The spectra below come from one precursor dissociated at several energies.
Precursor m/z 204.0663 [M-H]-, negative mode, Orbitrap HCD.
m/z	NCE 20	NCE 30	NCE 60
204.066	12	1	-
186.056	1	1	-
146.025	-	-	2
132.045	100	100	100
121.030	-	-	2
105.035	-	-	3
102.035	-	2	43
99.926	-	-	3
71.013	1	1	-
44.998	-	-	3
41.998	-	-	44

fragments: 132.045 C8H6NO-, 102.035 C7H4N-, 41.998 CNO-
formula: C11H11NO3
class: Organoheterocyclic compounds > Isoindoles and derivatives
smiles: O=C(O)CCN1Cc2ccccc2C1=O
